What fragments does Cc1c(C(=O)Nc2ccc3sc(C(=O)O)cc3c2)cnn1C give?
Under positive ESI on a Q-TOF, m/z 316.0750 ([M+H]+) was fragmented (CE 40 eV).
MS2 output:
above 30% of base peak: m/z 123.056 [C6H7N2O+]
5-30%: m/z 192.012 [C9H6NO2S+],244.006
below 5%: m/z 82.029,97.077 [C5H9N2+],216.012,218.019,233.038
Ion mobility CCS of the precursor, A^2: 177.4
